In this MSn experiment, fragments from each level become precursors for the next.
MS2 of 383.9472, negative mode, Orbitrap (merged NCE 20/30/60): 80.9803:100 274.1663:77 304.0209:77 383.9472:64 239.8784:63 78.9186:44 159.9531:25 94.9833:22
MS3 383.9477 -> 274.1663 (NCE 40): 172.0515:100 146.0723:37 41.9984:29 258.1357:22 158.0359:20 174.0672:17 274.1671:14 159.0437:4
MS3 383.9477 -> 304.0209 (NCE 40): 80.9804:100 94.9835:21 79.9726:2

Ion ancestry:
C13H11BrN3O2S2- -(BrH)-> C13H10N3O2S2-
1. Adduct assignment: [M-H]-
2. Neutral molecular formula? C13H12BrN3O2S2
3. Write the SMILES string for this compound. O=S(=O)(NCCc1c[nH]c2ncccc12)c1ccc(Br)s1
4. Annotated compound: 5-BROMO-N-(2-{1H-PYRROLO[2,3-B]PYRIDIN-3-YL}ETHYL)THIOPHENE-2-SULFONAMIDE
